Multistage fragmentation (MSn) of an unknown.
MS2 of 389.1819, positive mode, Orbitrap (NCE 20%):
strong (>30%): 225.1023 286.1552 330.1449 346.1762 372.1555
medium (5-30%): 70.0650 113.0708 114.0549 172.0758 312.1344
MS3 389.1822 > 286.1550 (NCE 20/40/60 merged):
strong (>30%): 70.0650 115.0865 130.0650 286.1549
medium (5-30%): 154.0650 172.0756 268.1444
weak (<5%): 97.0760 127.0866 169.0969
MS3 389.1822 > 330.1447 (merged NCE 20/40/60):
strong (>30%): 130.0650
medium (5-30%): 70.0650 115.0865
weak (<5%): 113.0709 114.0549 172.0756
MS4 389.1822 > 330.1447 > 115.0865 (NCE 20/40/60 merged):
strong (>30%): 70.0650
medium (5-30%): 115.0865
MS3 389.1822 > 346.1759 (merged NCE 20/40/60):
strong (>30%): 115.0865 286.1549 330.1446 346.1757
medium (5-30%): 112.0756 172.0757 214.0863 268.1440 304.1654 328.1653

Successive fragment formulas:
C19H25N4O5+ -(C3H5NO3)-> C16H20N3O2+
C19H25N4O5+ -(C2H5NO)-> C17H20N3O4+ -(C12H9NO3)-> C5H11N2O+
C19H25N4O5+ -(CHNO)-> C18H24N3O4+
ADDUCT: [M+H]+
FORMULA: C19H24N4O5
CLASS: Amino acids, peptides, and analogues
SMILES: CC(=O)c1cn(CCC(=O)NC(CCCNC(N)=O)C(=O)O)c2ccccc12
